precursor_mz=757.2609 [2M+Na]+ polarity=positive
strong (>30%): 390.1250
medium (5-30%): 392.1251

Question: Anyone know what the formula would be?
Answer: C20H21N3O2S
Question: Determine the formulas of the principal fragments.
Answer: 390.1250 C20H21N3NaO2S+
Question: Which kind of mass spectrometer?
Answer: Bruker timsTOF Pro 2
Question: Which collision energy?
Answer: stepped 20/40/60 eV
Question: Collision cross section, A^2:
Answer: 283.5
